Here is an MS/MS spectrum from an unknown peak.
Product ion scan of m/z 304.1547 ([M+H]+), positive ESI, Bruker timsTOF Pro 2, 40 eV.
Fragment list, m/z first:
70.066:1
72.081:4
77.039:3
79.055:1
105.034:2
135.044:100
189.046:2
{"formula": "C17H21NO4", "smiles": "O=C(Cc1ccc2c(c1)OCO2)N(CC1CCOC1)C1CC1", "name": "2-(1,3-dioxaindan-5-yl)-N-cyclopropyl-N-[(oxolan-3-yl)methyl]acetamide"}
